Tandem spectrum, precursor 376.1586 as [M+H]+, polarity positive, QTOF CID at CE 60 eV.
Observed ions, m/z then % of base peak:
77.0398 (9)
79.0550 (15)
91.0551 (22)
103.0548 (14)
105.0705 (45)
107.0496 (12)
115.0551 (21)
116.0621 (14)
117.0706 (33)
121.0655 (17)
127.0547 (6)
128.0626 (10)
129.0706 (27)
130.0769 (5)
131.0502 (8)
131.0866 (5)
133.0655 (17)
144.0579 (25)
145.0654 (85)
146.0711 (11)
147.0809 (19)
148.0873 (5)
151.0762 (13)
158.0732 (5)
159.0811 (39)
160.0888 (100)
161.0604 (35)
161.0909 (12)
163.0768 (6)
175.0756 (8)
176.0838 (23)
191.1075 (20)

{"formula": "C20H25NO4S", "smiles": "COc1ccc(C2CCCN2S(=O)(=O)c2ccc(C)cc2C)cc1OC"}
